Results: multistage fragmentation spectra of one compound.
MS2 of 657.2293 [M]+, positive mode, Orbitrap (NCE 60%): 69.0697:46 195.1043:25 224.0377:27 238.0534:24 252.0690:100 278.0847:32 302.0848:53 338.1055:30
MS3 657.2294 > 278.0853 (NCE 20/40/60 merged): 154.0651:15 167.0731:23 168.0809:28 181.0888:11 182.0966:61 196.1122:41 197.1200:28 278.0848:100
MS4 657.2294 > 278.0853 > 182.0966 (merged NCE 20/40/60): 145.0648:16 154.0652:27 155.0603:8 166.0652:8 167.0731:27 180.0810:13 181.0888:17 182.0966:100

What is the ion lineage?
C33H41N2O8S2+ -(C19H25NO5S)-> C14H16NO3S+ -(CH4O3S)-> C13H12N+
What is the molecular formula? C33H41N2O8S2+. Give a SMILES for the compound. CCN1C(=CC=CC=CC2=[N+](CCCCCC(=O)O)c3ccc(S(=O)(=O)O)cc3C2(C)C)C(C)(C)c2cc(S(=O)(=O)O)ccc21.
